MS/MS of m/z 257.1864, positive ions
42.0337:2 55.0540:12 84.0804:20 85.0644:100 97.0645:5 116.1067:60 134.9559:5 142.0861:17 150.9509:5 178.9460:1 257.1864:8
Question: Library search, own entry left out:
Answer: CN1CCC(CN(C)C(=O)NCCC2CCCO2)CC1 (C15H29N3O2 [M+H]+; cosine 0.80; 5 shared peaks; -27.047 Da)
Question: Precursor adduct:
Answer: [M+H]+
Question: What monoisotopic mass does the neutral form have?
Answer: 256.1787
Question: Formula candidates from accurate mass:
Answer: C13H24N2O3 (+1.7 ppm)
Question: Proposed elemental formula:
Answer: C13H24N2O3
Question: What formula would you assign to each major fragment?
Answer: 116.1067 C6H14NO+; 85.0644 C5H9O+; 84.0804 C5H10N+
Question: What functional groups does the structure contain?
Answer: methoxy, urea
Question: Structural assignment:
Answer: COC1CC(N(C)C(=O)NCC2CCCOC2)C1
Question: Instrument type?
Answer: Orbitrap ID-X
Question: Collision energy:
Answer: NCE 30
